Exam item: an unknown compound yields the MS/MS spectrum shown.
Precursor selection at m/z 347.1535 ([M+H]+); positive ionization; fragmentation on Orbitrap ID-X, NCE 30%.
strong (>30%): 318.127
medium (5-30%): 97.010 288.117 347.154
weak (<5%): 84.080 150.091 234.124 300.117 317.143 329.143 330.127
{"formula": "C17H22N4O2S", "groups": "amide; tertiary amine; thiophene; imidazole", "smiles": "O=C(CN1CCc2[nH]cnc2C12CCOCC2)NCc1cccs1"}
